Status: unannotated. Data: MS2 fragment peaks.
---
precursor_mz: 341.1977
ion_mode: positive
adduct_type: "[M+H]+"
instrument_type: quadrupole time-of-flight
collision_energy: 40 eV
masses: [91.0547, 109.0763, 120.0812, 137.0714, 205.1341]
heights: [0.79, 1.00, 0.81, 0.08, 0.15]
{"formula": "C19H24N4O2", "smiles": "[nH]1nc(C)c(CC(=O)N(C)C2CCN(Cc3ccccc3)C2=O)c1C"}
